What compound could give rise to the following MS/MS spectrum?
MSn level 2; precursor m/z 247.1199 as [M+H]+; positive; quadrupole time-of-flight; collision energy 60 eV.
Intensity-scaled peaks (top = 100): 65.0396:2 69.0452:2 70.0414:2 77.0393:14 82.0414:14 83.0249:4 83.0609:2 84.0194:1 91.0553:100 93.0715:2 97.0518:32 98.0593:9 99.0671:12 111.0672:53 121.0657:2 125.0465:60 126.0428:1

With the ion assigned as [M+H]+, the free molecule has mass 247.1199 - 1.0073 = 246.1126.
Accurate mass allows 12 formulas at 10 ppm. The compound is C12H14N4O2 (+3.9 ppm, 8 rings plus double bonds).
Formulas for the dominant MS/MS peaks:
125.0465 C4H5N4O+, loss of C8H10O
111.0672 C4H7N4+, loss of C8H8O2
97.0518 C3H5N4+, loss of C9H10O2
91.0553 C7H7+, loss of C5H8N4O2
77.0393 C6H5+, loss of C6H10N4O2; phenyl
Bond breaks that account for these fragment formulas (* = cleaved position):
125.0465 *C(=O)Nc1nncn1C
97.0518 *Nc1nncn1C
91.0553 *c1ccc(C)cc1
77.0393 *c1ccc(*)cc1
Annotated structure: N-(4-methyl-4H-1,2,4-triazol-3-yl)-2-(4-methylphenoxy)acetamide (C12H14N4O2), Cc1ccc(OCC(=O)Nc2nncn2C)cc1
